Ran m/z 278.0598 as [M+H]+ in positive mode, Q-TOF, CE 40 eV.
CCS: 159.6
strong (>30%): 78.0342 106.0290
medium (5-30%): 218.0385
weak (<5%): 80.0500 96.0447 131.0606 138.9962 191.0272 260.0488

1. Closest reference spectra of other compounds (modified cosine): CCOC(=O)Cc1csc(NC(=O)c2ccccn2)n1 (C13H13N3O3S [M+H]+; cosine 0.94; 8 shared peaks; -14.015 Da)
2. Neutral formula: C12H11N3O3S
3. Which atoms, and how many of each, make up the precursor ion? C12H12N3O3S+
4. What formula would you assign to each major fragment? 218.0385 C10H8N3OS+, 106.0290 C6H4NO+, 78.0342 C5H4N+
5. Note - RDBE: 9
6. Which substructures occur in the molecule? ester; amide; methoxy; pyridine; thiazole
7. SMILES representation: COC(=O)Cc1csc(NC(=O)c2ccccn2)n1
